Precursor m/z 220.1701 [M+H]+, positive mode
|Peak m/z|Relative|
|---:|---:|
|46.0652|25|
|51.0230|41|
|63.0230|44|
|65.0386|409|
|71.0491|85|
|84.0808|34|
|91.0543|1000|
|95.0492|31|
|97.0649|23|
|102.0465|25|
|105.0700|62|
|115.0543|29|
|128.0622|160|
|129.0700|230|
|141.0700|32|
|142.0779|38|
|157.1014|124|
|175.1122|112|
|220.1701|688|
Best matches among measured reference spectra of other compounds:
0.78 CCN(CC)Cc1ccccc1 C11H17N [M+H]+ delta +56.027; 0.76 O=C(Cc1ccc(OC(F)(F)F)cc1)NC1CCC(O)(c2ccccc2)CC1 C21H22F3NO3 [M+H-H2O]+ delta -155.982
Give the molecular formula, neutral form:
C14H21NO
Informative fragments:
91.0543 = benzyl/tropylium
What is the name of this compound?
Zylofuramine
Structure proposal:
CCNC(Cc1ccccc1)C1CCCO1
Instrument:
Orbitrap ID-X, MSn scans merged into one pseudo-MS2
CE:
stepped or merged NCE 20/30/40/60
